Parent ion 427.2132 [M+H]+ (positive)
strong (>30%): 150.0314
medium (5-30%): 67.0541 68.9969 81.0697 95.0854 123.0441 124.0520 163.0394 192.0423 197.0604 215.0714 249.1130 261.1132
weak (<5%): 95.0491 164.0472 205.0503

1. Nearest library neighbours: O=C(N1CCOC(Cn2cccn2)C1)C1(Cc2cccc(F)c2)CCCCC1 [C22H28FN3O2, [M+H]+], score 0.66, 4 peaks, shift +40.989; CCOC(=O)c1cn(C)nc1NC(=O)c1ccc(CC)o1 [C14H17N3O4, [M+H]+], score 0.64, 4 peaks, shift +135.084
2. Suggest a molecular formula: C25H30O6
3. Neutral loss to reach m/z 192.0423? C15H23O2
4. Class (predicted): Phenylpropanoids and polyketides > Isocoumarins and derivatives
5. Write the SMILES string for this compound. CCCCCc1cc2cc(O)cc(Oc3c(O)cc(O)cc3CCCCC)c2c(=O)o1
6. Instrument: Orbitrap ID-X
7. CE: NCE 60%
